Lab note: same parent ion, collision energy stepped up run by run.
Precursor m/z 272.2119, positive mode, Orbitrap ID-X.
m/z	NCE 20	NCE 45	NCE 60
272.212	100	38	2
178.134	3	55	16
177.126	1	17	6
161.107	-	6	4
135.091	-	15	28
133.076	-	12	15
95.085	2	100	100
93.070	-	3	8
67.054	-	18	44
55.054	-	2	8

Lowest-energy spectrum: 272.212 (C17H26N3+) on top. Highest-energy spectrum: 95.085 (C7H11+) on top.
adduct	[M+H]+
fragments	178.134 C10H16N3+, 177.126 C10H15N3+, 135.091 C8H11N2+, 133.076 C8H9N2+, 95.085 C7H11+, 67.054 C5H7+
formula	C17H25N3
smiles	Nc1ccc(N2CCN(C3CC4CCC3C4)CC2)cc1
